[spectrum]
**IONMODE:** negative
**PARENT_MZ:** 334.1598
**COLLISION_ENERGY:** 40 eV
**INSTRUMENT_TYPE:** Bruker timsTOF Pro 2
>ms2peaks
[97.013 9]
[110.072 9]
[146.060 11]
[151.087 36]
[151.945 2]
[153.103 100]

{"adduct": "[M-H]-", "formula": "C17H25N3O2S", "rdbe": "7", "name": "(4aR,7aS)-6-methyl-N-[1-(5-methylthiophen-3-yl)propyl]-5-oxo-octahydro-1H-pyrrolo[3,4-b]pyridine-1-carboxamide", "smiles": "CCC(NC(=O)N1CCCC2C(=O)N(C)CC21)c1csc(C)c1"}
